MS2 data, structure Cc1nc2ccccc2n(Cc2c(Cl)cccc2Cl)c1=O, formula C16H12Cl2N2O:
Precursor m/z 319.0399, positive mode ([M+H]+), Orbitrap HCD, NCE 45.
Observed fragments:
158.9762 / 100 | 160.0630 / 45 | 132.0680 / 9 | 84.9594 / 3 |
219.0922 / 3
